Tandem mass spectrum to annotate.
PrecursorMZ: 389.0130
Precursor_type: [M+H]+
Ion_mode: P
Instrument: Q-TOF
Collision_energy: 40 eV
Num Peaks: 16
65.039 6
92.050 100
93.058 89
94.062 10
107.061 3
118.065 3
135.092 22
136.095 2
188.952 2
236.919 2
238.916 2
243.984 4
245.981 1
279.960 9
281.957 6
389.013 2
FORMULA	C15H14Cl2N2O4S
SMILES	CCN(Cc1ccccn1)S(=O)(=O)c1cc(C(=O)O)c(Cl)cc1Cl
